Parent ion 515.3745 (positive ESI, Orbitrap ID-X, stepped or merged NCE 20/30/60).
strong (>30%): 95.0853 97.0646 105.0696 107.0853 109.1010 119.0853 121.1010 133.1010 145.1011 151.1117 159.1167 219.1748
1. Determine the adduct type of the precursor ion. [M+H-H2O]+
2. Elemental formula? C32H52O6
3. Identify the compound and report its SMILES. CC(=O)OC(C(O)CC(C)C1=C2CC(O)C3C4(C)CCC(=O)C(C)(C)C4CCC3(C)C2(C)CC1)C(C)(C)O
4. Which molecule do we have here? alisol A 24-acetate
